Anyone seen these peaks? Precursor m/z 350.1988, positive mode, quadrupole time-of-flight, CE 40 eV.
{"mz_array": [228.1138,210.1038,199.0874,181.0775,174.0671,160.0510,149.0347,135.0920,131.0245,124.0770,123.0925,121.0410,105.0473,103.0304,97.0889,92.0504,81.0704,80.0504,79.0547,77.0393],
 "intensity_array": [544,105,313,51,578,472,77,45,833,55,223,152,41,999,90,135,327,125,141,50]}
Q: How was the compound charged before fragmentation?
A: [M+H]+
Q: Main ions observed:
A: 174.0671 C9H8N3O+, 131.0245 C7H3N2O+, 103.0304 C6H3N2+
Q: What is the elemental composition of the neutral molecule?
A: C20H23N5O
Q: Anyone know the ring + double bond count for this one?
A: 12
Q: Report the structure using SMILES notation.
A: N#Cc1ccc(C(=O)N2CCCC(N(C)Cc3ccccn3)CC2)nc1
